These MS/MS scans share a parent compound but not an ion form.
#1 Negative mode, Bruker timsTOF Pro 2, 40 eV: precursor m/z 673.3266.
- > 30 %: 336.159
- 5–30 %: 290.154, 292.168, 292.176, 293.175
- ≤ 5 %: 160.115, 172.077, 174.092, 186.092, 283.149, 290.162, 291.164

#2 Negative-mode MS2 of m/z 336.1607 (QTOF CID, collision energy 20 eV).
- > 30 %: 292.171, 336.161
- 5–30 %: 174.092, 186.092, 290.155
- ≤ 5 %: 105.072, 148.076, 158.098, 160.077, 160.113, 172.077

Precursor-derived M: 337.1669 from 673.3266 as [2M-H]-, 337.1680 from 336.1607 as [M-H]-.
Q: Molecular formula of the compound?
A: C21H23NO3
Q: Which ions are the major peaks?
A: from the [M-H]- precursor, 292.171 C20H22NO-, 290.155 C20H20NO-, 186.092 C12H12NO-, 174.092 C11H12NO-, 158.098 C11H12N-
Q: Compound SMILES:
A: Cc1ccc(C(=O)N2CCC(c3ccccc3C(=O)O)CC2)cc1C
Q: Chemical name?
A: 2-[1-(3,4-dimethylbenzoyl)piperidin-4-yl]benzoic acid
